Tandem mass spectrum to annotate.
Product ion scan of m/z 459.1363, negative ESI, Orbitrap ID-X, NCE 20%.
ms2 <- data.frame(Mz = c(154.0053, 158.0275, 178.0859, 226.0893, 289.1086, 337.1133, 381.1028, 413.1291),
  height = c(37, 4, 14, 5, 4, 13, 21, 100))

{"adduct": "[M+HCOO]-", "neutral_losses": "CH2O2 (formic acid from the adduct) to 413.1291", "formula": "C19H27ClN2O4S", "smiles": "COC(=O)C(CCSC)NC(=O)C(CC(C)C)NC(=O)c1ccc(Cl)cc1"}
